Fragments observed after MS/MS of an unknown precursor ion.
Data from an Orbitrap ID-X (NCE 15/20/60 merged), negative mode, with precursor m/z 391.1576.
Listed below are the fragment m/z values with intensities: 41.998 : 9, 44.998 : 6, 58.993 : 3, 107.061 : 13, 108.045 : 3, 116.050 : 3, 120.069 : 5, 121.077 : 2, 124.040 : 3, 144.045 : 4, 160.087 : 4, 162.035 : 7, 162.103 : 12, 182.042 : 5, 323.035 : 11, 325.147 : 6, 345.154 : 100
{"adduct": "[M+HCOO]-", "formula": "C18H20F2N4O", "smiles": "O=C(NC(c1ccccc1)C(F)F)N1CCn2nc(C3CC3)cc2C1"}
